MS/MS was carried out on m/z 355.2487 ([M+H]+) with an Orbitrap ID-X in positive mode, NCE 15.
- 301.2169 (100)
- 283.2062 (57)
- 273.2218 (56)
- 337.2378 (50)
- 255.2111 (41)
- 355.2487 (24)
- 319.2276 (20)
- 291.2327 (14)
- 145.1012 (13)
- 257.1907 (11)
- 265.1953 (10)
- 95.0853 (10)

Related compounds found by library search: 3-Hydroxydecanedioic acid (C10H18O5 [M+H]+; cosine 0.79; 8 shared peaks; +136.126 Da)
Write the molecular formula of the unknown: C20H34O5
Proposed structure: CC1CCC2(CO)C(C(=O)O)=CCCC2C1(C)CCC(CO)CCO
